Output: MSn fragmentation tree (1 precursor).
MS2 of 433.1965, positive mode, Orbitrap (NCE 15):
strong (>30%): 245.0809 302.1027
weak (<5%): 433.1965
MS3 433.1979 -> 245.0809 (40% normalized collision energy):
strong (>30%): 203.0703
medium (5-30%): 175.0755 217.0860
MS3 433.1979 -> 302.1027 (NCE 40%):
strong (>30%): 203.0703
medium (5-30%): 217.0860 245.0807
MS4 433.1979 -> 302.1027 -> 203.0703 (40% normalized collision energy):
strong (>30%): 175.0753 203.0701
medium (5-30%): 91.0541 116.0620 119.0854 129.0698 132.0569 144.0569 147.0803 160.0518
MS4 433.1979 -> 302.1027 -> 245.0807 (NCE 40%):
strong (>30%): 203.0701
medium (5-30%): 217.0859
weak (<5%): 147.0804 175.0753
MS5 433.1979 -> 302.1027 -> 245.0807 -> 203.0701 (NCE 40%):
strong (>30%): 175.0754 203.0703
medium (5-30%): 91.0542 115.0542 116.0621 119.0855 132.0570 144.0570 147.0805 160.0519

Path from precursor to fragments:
C22H29N2O7+ -(C8H16N2O3)-> C14H13O4+
C22H29N2O7+ -(C6H13NO2)-> C16H16NO5+ -(C4H5NO2)-> C12H11O3+
C22H29N2O7+ -(C6H13NO2)-> C16H16NO5+ -(C2H3NO)-> C14H13O4+ -(C2H2O)-> C12H11O3+
Which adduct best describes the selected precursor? [M+H]+. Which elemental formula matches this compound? C22H28N2O7. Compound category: Organic acids and derivatives / Carboxylic acids and derivatives. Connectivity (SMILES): Cc1c(CCC(=O)NCC(=O)NC(CC(C)C)C(=O)O)c(=O)oc2c(C)c(O)ccc12. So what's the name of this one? EiM07-28458.
